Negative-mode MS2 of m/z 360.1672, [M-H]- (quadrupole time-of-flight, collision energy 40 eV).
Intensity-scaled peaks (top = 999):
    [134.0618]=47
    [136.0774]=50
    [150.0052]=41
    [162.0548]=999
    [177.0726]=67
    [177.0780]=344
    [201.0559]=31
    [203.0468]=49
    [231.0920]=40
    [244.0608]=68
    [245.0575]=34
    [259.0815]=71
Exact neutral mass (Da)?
361.1750
Annotate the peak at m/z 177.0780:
C8H9N4O-
Which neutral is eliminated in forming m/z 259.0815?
C5H11NO
Formula:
C17H23N5O4
Assigned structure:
Cn1c(=O)n(C)c2nc(NC(=O)CCC(=O)N3CCCC3CO)ccc21
